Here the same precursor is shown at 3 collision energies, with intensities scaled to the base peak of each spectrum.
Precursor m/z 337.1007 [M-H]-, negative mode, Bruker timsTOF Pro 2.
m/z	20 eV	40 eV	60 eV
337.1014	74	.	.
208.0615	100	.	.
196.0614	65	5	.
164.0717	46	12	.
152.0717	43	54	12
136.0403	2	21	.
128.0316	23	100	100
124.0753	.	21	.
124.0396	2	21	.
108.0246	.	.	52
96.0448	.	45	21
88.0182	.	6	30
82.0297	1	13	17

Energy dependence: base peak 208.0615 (C10H10NO4-) at low CE -> 128.0316 (C6H4F2N-) at high CE.
- MS2 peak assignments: 208.0615 C10H10NO4-; 196.0614 C9H10NO4-; 164.0717 C9H10NO2-; 152.0717 C8H10NO2-; 136.0403 C7H6NO2-; 128.0316 C6H4F2N-; 124.0753 C7H10NO-; 124.0396 C6H6NO2-
- Identify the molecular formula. C16H16F2N2O4
- Which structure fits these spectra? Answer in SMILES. O=C(NC1(C(=O)O)CCC1)C1CC(=O)N(c2cc(F)cc(F)c2)C1
- What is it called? 1-[1-(3,5-difluorophenyl)-5-oxopyrrolidine-3-amido]cyclobutane-1-carboxylic acid
